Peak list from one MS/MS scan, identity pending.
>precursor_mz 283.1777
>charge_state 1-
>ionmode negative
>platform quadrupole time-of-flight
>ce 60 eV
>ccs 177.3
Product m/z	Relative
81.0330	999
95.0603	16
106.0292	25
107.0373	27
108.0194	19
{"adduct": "[M-H]-", "formula": "C13H24N4O3", "smiles": "COCCC(CO)NC(=O)Nc1cnn(C(C)(C)C)c1"}
